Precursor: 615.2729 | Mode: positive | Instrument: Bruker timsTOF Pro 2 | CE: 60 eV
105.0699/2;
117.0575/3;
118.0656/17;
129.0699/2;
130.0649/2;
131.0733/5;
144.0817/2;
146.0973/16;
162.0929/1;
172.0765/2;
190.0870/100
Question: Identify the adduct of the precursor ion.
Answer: [2M+H]+
Question: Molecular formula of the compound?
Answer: C18H17N3O2
Question: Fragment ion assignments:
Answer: 190.0870 C11H12NO2+; 146.0973 C10H12N+; 131.0733 C9H9N+; 118.0656 C8H8N+; 117.0575 C8H7N+
Question: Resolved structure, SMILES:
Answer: CC(Nc1cccc(C#N)c1)c1cccc(N2CCOC2=O)c1
Question: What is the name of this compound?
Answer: 3-({1-[3-(2-oxo-1,3-oxazolidin-3-yl)phenyl]ethyl}amino)benzonitrile
